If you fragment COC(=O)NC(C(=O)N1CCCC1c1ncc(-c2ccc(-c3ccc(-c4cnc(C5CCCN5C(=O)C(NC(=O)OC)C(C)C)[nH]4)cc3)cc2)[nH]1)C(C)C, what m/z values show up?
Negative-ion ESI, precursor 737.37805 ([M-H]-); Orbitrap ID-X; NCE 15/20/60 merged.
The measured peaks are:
big peaks (>30%): [141.06603]
mid-size peaks (5-30%): [705.34979 673.32336 389.17555 98.01144]
small peaks (<5%): [375.16003 361.14392 335.12891]
